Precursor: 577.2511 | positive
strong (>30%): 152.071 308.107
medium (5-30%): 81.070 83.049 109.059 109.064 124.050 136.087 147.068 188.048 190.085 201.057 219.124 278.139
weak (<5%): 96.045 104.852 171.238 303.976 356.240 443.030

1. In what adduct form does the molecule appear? [2M+Na]+
2. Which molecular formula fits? C15H19NO4
3. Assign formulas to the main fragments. 190.085 C11H12NO2+; 152.071 C8H10NO2+; 124.050 C5H9NaO2+
4. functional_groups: amide; benzene ring
5. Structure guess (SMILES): O=C(CCC1CCOC1)Nc1cccc2c1OCCO2
6. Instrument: Bruker timsTOF Pro 2
7. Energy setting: 60 eV
8. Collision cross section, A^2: 227.7
